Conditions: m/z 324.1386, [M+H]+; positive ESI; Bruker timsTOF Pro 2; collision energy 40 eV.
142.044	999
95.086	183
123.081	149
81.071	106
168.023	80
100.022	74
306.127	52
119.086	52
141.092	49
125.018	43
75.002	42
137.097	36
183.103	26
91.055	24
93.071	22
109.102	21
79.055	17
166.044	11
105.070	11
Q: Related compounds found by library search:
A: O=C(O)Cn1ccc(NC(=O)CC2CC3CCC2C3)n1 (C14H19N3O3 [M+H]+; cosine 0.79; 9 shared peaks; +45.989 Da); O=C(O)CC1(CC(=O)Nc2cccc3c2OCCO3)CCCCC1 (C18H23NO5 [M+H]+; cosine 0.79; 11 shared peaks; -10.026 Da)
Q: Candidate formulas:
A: C15H21N3O3S (+3.0 ppm), C14H23ClFNO4 (+4.2 ppm), C16H14FN7 (+5.7 ppm), C9H22N7O2PS (+6.2 ppm), C8H21F3N5O3P (-6.5 ppm); 42 CHNOPSFCl formulas within 10 ppm
Q: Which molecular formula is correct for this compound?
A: C15H21N3O3S
Q: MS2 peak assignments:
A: 168.023 C6H6N3OS+, 142.044 C5H8N3S+, 123.081 C8H11O+, 95.086 C7H11+, 81.071 C6H9+
Q: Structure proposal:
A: O=C(O)CC1(CC(=O)Nc2nnc(C3CC3)s2)CCCCC1
